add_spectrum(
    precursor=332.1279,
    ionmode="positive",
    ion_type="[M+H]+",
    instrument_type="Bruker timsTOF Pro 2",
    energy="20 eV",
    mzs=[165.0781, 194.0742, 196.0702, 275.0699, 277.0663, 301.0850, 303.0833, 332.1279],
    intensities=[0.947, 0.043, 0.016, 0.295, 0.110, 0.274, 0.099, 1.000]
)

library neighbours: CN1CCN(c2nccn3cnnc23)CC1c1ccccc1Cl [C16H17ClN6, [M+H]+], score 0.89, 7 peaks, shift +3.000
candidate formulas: C16H18ClN5O (+1.9 ppm), C11H23FNO7P (+3.0 ppm), C14H22FN3OS2 (+5.4 ppm); 58 CHNOPSFCl formulas within 10 ppm
formula: C16H18ClN5O
groups: amide; tertiary amine; benzene ring; piperazine; aryl chloride
smiles: CN1CCN(c2ccc(C(N)=O)nn2)CC1c1ccccc1Cl
